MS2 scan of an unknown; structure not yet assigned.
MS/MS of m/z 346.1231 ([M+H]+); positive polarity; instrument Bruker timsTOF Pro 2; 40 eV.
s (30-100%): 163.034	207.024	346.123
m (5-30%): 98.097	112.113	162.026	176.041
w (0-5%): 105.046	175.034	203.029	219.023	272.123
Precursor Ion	C17H20N3O3S+
Formula	C17H19N3O3S
Groups	ester; amide; pyridine; piperidine; thiazole
Smiles	CC1CCN(C(=O)COC(=O)c2cnc(-c3ccncc3)s2)CC1
Name	2-(4-methylpiperidin-1-yl)-2-oxoethyl 2-(pyridin-4-yl)-1,3-thiazole-5-carboxylate
